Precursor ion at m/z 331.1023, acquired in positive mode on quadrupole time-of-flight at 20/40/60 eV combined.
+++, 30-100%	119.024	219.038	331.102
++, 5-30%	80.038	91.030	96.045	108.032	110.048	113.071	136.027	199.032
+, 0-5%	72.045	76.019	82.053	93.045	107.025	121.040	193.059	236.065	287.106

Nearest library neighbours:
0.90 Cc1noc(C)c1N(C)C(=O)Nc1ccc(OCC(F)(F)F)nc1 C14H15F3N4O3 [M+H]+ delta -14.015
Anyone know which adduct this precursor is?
[M+H]+
Write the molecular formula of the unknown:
C13H13F3N4O3
Proposed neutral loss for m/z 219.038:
C5H8N2O
Note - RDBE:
8
Canonical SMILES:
c1c(C)noc1CNC(=O)Nc1ccc(OCC(F)(F)F)nc1
Assigned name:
3-[(3-methyl-1,2-oxazol-5-yl)methyl]-1-[6-(2,2,2-trifluoroethoxy)pyridin-3-yl]urea
